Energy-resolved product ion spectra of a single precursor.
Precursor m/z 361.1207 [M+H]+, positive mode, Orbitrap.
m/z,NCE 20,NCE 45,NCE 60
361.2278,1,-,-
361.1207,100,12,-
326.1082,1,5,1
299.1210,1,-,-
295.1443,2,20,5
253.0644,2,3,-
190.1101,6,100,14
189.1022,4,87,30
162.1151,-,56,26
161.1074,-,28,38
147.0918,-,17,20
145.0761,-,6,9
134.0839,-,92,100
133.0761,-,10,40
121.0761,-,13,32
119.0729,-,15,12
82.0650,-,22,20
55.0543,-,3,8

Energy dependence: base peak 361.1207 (C18H21N2O4S+) at low CE -> 134.0839 (C8H10N2+) at high CE.
{"fragments": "190.1101 C11H14N2O+, 189.1022 C11H13N2O+, 162.1151 C10H14N2+, 161.1074 C10H13N2+, 147.0918 C9H11N2+, 134.0839 C8H10N2+, 133.0761 C8H9N2+, 121.0761 C7H9N2+", "formula": "C18H20N2O4S", "smiles": "COc1ccc(S(=O)(=O)Nc2cccc(N3CCCCC3=O)c2)cc1"}
